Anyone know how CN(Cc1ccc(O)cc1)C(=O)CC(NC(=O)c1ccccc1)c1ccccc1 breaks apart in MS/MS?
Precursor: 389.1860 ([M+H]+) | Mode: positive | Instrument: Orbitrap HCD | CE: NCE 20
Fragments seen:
mz,intensity,formula
105.0343,30,
105.0699,120,C8H9+
107.0491,331,C7H7O+
120.0809,29,C8H10N+
131.0493,87,C9H7O+
136.0758,68,C8H10NO+
138.0914,190,C8H12NO+
162.0915,173,C10H12NO+
210.0916,435,C14H12NO+
252.1023,999,C16H14NO2+
268.1335,22,C17H18NO2+
283.1447,360,C17H19N2O2+
